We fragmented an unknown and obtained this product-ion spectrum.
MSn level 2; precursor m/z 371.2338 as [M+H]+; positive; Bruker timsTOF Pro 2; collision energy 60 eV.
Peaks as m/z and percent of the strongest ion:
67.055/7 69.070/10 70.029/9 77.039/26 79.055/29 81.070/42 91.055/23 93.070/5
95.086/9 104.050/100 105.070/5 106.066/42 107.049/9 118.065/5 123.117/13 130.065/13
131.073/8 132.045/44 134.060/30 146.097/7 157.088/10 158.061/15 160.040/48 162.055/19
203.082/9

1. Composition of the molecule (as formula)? C22H30N2O3
2. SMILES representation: CC(C)=CC1C(C(=O)Nc2cccc(C(=O)N3CCOCC3)c2C)C1(C)C
3. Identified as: 2,2-dimethyl-N-[2-methyl-3-(morpholine-4-carbonyl)phenyl]-3-(2-methylprop-1-en-1-yl)cyclopropane-1-carboxamide
